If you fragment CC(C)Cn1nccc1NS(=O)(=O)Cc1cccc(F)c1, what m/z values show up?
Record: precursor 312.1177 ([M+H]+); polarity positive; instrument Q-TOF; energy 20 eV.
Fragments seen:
> 83.048 127
> 109.045 369
> 130.007 332
> 186.070 48
> 192.094 518
> 248.156 621
> 256.055 424
> 312.118 1000
